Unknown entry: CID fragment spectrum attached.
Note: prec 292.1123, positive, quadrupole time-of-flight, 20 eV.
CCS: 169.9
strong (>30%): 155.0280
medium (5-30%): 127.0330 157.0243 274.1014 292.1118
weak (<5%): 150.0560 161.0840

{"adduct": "[M+H]+", "neutral_mass": "291.1041", "fragments": "274.1014 C14H16N3OS+; 155.0280 C6H7N2OS+; 127.0330 C5H7N2S+", "neutral_losses": "H2O (water) to 274.1014", "formula": "C14H17N3O2S", "smiles": "Cn1ccnc1SCC(=O)Nc1ccc(OCC)cc1"}
